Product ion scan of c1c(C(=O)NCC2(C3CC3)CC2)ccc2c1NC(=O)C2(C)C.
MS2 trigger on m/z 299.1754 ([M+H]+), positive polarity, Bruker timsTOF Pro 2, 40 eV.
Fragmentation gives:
95.0856:4[C7H11+] 117.0575:7[C8H7N+] 132.0812:11[C9H10N+] 134.0964:3[C9H12N+] 145.0528:8[C9H7NO+] 160.0762:72[C10H10NO+] 162.0896:3 173.0473:9[C10H7NO2+] 188.0713:100[C11H10NO2+]
Ion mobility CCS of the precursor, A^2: 178.0
